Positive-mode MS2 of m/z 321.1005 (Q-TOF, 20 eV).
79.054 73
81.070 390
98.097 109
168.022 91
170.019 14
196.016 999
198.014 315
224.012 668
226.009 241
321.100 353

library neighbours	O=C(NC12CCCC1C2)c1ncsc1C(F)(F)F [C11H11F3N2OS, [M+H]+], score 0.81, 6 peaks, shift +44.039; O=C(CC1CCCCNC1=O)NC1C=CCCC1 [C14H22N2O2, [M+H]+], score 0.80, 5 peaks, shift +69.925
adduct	[M+H]+
formula	C16H17ClN2O3
smiles	O=C(CN1C(=O)COc2ccc(Cl)cc21)NC1CC2CC2C1
